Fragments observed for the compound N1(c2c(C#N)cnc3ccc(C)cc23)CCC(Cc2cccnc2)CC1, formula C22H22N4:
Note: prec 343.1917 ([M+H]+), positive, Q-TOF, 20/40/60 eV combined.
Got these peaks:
130.0658;21 [C9H8N+], 171.0928;50 [C11H11N2+], 181.0646;108 [C11H7N3+], 183.0897;21, 184.0884;41 [C11H10N3+], 195.0878;26, 196.0880;146 [C12H10N3+], 197.0968;29 [C12H11N3+], 218.0843;24 [C15H10N2+], 232.0982;21 [C16H12N2+], 233.1079;236 [C16H13N2+], 248.1188;27 [C16H14N3+], 250.1348;107 [C16H16N3+], 300.1507;52 [C20H18N3+], 326.1663;21 [C22H20N3+], 343.1937;1000 [C22H23N4+]
Collision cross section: 189.3
